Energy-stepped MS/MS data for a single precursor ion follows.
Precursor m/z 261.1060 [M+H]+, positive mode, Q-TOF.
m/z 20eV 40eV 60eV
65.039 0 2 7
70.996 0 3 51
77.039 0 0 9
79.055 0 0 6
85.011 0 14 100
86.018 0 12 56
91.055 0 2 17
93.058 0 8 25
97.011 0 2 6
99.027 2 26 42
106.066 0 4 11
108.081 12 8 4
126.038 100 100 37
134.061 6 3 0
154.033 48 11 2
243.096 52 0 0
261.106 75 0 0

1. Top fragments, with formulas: 243.096 C14H15N2S+, 154.033 C7H8NOS+, 126.038 C6H8NS+, 108.081 C7H10N+, 106.066 C7H8N+, 93.058 C6H7N+, 91.055 C7H7+
2. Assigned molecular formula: C14H16N2OS
3. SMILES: CCc1csc(CC(=O)Nc2ccc(C)cc2)n1
